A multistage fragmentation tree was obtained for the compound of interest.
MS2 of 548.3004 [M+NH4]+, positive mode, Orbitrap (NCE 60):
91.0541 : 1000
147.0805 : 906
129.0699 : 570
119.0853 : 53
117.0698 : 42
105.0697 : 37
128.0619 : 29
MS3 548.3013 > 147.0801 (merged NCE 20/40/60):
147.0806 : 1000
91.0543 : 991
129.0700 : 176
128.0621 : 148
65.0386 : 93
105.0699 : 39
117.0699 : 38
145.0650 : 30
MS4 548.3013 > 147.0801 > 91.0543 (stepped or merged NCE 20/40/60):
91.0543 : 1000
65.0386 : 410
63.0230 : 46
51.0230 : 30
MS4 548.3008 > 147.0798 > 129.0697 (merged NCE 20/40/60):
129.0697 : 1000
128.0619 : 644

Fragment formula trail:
C33H42NO6+ -(C23H31NO5)-> C10H11O+ -(C3H4O)-> C7H7+
C33H42NO6+ -(C23H31NO5)-> C10H11O+ -(H2O)-> C10H9+
FORMULA: C33H38O6
SMILES: c1(CCCC(=O)OCC(COC(=O)CCCc2ccccc2)OC(=O)CCCc2ccccc2)ccccc1
NAME: Glycerol phenylbutyrate
